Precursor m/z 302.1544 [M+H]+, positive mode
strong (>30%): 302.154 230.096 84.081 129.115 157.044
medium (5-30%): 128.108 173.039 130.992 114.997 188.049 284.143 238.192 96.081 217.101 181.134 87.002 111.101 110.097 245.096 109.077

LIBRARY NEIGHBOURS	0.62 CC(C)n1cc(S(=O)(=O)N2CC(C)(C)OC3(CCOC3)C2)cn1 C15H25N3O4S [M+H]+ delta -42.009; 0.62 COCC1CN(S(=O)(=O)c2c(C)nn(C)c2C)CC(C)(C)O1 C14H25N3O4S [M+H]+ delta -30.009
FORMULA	C13H23N3O3S
FRAGMENTS	230.096 C9H16N3O2S+; 173.039 C6H9N2O2S+; 157.044 C6H9N2OS+; 130.992 C3H3N2O2S+; 129.115 C7H15NO+; 128.108 C7H14NO+; 114.997 C3H3N2OS+; 84.081 C5H10N+
NAME	2,2,6-trimethyl-4-{[1-(propan-2-yl)-1H-imidazol-4-yl]sulfonyl}morpholine
SMILES	CC1CN(S(=O)(=O)c2cn(C(C)C)cn2)CC(C)(C)O1
INSTRUMENT	Bruker timsTOF Pro 2
COLLISION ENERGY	stepped 20/40/60 eV
CCS	173.9
